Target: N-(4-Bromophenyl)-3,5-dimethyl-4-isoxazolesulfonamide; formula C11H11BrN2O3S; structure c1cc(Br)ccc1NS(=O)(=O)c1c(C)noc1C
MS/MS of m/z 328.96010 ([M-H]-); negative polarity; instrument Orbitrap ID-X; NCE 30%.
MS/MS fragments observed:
strong (>30%): 78.91835 [Br-] 169.96042 [C6H5BrN-] 328.95956 [C11H10BrN2O3S-]
medium (5-30%): 233.92232 [C6H5BrNO2S-]
weak (<5%): 63.96196 [O2S-] 68.01366 170.04791 211.97110
